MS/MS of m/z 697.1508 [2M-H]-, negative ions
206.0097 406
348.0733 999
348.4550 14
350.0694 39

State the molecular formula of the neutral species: C14H17F2NO5S
What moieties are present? carboxylic acid; sulfonamide; benzene ring
Molecular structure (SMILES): C1COCCC1(CNS(=O)(=O)c1ccc(C(F)F)cc1)C(=O)O
Instrument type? Bruker timsTOF Pro 2
Which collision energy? 40 eV
Collision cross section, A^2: 252.0
